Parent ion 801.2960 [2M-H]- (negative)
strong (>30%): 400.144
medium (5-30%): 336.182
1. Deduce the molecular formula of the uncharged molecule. C19H23N5O3S
2. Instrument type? Bruker timsTOF Pro 2
3. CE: 60 eV
4. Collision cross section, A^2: 270.9
